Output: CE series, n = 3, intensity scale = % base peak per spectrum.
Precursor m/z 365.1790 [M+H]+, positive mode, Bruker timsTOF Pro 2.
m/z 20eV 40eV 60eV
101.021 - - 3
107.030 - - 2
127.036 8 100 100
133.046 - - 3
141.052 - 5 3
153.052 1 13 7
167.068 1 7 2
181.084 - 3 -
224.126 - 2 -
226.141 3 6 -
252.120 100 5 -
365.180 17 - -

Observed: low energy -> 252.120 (C14H16F2NO+) base peak; high energy -> 127.036 (C7H5F2+) base peak.
Q: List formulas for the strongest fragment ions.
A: 252.120 C14H16F2NO+; 153.052 C9H7F2+; 127.036 C7H5F2+
Q: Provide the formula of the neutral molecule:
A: C18H22F2N4O2
Q: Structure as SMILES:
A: Cc1nc(CNC(=O)N2CCC(CCc3ccc(F)cc3F)CC2)no1
Q: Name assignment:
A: 4-[2-(2,4-difluorophenyl)ethyl]-N-[(5-methyl-1,2,4-oxadiazol-3-yl)methyl]piperidine-1-carboxamide
